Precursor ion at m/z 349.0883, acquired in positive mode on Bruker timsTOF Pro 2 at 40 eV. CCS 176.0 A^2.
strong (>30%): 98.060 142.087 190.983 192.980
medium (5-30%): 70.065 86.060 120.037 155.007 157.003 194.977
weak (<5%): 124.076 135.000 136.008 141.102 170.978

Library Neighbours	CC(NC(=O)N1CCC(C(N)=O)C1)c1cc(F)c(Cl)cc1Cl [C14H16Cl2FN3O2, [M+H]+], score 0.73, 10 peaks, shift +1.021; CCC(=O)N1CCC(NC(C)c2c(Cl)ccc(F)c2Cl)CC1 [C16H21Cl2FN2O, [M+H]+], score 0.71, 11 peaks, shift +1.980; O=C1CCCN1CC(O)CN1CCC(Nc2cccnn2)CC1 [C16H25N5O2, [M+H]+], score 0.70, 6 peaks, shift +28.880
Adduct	[M+H]+
Candidate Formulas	C11H22FO7PS (+0.7 ppm), C15H19Cl2FN2O2 (+0.8 ppm), C24H12O3 (+6.8 ppm), C9H11F3N10S (-8.8 ppm); 113 CHNOPSFCl formulas within 10 ppm
Formula	C15H19Cl2FN2O2
Precursor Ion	C15H20Cl2FN2O2+
Fragments	190.983 C8H6Cl2F+, 142.087 C7H12NO2+, 98.060 C5H8NO+
Smiles	CC(NCC(O)CN1CCCC1=O)c1cc(F)c(Cl)cc1Cl
